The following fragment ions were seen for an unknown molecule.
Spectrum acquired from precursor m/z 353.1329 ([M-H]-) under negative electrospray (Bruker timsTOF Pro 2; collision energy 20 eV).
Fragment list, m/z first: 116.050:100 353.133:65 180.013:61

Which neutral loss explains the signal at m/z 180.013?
C12H15N
Formula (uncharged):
C20H22N2O2S
Which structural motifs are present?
nitrile, sulfonamide, benzene ring
Any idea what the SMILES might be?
C(c1cccc(C#N)c1)S(=O)(=O)N1CCc2c(cccc2C(C)C)C1
